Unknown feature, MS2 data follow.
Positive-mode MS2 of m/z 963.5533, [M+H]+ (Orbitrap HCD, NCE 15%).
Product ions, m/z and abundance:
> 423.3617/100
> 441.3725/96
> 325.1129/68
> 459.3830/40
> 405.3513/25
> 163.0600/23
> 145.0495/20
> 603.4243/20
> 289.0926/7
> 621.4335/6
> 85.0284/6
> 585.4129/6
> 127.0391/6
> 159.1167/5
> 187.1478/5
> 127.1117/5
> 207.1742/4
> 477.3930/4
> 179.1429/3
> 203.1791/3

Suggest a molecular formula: C48H82O19. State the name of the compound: Mogroside III. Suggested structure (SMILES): CC(CCC(OC1OC(COC2OC(CO)C(O)C(O)C2O)C(O)C(O)C1O)C(C)(C)O)C1CCC2(C)C3CC=C4C(CCC(OC5OC(CO)C(O)C(O)C5O)C4(C)C)C3(C)C(O)CC12C. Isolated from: Siraitia grosvenorii.
